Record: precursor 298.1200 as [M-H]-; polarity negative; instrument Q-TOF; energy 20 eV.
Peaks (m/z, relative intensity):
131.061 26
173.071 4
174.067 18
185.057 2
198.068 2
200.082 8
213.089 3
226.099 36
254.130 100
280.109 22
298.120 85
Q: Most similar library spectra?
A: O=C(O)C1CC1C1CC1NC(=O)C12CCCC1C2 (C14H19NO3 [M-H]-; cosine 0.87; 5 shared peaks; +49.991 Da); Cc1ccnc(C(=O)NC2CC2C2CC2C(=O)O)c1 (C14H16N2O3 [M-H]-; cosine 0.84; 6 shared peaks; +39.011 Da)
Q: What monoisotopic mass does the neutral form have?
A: 299.1270
Q: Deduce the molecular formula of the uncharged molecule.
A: C16H17N3O3
Q: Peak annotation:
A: 280.109 C16H14N3O2-; 254.130 C15H16N3O-; 226.099 C13H12N3O-; 200.082 C11H10N3O-; 174.067 C9H8N3O-; 173.071 C10H9N2O-; 131.061 C8H7N2-
Q: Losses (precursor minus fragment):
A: H2O (water) to 280.109, CO2 (carbon dioxide) to 254.130
Q: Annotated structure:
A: Cc1cn2cc(C(=O)NC3CC3C3CC3C(=O)O)ccc2n1
Q: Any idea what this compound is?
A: (1RS,1'RS&,2RS,2'RS&)-2'-{2-methylimidazo[1,2-a]pyridine-6-amido}-[1,1'-bi(cyclopropane)]-2-carboxylic acid
